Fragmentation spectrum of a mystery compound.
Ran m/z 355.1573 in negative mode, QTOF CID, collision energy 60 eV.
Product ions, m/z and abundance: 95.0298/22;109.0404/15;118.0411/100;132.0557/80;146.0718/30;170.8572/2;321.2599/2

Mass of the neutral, [M-H]- basis: 355.1573 + 1.0073 = 356.1646 Da
formula_candidates=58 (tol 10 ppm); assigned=C19H21FN4O2; error=-0.8 ppm; rdbe=11
Main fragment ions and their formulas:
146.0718 C8H8N3-, loss of C11H12FNO2
132.0557 C7H6N3-, loss of C12H14FNO2
118.0411 C6H4N3-, loss of C13H16FNO2
95.0298 C6H4F-, loss of C13H16N4O2
Likely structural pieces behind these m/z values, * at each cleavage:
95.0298 *c1cccc(F)c1
The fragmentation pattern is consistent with O=C(Nc1cccnc1N1CCOCC1)NC1CC1c1cccc(F)c1, formula C19H21FN4O2.
Mirror-image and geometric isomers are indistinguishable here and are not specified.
